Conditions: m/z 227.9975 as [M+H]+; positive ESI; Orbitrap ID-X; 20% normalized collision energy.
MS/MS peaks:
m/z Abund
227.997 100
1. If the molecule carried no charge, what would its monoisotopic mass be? 226.9905
2. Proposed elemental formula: C10H7Cl2NO
3. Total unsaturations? 7
